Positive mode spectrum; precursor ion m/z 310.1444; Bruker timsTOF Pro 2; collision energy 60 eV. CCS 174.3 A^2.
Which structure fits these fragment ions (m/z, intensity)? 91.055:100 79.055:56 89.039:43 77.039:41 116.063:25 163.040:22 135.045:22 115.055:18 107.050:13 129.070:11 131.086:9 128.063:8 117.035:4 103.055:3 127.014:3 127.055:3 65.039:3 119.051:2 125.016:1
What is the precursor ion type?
[M+H]+
Deduce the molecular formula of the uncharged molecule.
C19H19NO3
Which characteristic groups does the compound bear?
carboxylic acid, amide, benzene ring
Which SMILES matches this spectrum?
c1cc(CC(=O)O)cc(C(=O)N2Cc3ccccc3CC2C)c1
